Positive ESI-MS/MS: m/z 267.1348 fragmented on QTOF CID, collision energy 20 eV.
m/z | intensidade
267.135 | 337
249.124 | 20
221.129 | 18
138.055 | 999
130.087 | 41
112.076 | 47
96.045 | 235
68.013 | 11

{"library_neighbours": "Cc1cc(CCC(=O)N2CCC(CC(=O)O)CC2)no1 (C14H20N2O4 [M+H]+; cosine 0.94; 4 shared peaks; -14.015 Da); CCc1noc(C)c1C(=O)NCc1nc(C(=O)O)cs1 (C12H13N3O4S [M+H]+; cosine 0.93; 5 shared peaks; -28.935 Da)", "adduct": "[M+H]+", "candidate_formulas": "C13H18N2O4 (+3.3 ppm), C8H19ClN6O2 (+6.5 ppm), C13H21ClF2O (+9.9 ppm); 17 CHNOPSFCl formulas within 10 ppm", "formula": "C13H18N2O4", "smiles": "CCc1noc(C)c1C(=O)N1CCC(C(=O)O)CC1"}
